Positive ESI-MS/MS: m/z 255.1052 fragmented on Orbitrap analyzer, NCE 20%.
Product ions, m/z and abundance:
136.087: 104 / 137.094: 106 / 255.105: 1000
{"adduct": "[M+H]+", "formula": "C11H12F2N4O", "fragments": "137.094 C7H11N3+; 136.087 C7H10N3+", "smiles": "CCc1cc(NCc2cc(C(F)F)on2)ncn1"}
